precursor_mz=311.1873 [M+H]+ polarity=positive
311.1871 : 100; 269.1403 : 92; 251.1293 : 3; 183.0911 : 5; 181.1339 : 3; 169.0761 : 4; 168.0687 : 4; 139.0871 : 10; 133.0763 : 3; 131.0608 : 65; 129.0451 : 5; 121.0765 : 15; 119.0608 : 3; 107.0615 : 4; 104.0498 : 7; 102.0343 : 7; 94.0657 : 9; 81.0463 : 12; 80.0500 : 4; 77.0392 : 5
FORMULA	C18H22N4O
FRAGMENTS	269.1403 C15H17N4O+, 131.0608 C8H7N2+, 121.0765 C7H9N2+
NEUTRAL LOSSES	C3H6 (propene) to 269.1403
GROUPS	alcohol; aniline nitrogen; nitrile; benzene ring; pyrrolidine; pyrazole
SMILES	CC(C)n1cc(C2CN(c3ccc(C#N)cc3)CC2CO)cn1
INSTRUMENT	Bruker timsTOF Pro 2
COLLISION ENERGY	stepped 20/40/60 eV
CCS	187.7
